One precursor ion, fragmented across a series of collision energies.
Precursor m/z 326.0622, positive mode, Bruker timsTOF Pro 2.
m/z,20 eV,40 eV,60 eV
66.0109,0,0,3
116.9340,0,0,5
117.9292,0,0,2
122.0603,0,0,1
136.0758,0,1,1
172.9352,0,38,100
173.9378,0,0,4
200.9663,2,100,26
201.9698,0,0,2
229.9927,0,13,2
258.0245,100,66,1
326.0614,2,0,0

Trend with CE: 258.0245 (C9H13BrN3O+) dominant early, 172.9352 (C4H2BrN2O+) dominant late.
Ionization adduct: [M+H]+. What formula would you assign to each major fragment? 258.0245 C9H13BrN3O+; 229.9927 C7H9BrN3O+; 200.9663 C6H6BrN2O+; 172.9352 C4H2BrN2O+. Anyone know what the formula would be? C12H16BrN5O. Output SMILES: CCn1cc(Br)c(C(=O)N(C)CCn2cccn2)n1.
